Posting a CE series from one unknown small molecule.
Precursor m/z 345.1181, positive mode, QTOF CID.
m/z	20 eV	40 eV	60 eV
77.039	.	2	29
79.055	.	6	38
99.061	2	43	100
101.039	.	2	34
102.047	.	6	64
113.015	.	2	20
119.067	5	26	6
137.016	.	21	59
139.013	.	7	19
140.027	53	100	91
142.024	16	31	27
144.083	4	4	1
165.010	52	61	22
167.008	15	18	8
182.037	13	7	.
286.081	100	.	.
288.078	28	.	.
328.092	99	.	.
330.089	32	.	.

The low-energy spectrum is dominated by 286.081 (C14H15ClF2NO+), the high-energy spectrum by 99.061 (C6H8F+).
Question: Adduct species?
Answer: [M+H]+
Question: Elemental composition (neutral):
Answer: C16H19ClF2N2O2
Question: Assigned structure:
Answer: NC(=O)CC(NC(=O)C1CCC(F)(F)CC1)c1cccc(Cl)c1
Question: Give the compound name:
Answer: (3R)-3-(3-chlorophenyl)-3-[(4,4-difluorocyclohexyl)formamido]propanamide
